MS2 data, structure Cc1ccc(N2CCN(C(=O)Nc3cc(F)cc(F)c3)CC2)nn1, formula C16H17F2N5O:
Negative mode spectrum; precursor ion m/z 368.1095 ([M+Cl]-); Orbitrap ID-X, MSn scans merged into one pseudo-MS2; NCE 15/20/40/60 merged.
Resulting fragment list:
108.0562 984
128.0313 167
154.0103 101
177.1138 711
332.1306 999
